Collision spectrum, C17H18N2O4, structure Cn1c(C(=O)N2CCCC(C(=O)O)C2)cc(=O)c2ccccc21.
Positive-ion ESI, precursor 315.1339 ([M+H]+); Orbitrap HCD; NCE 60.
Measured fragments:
strong (>30%): 84.080 89.038 130.065 145.052 158.060 160.075
medium (5-30%): 56.049 67.054 82.065 110.060 128.070 142.086 159.067 172.075 176.070 186.055
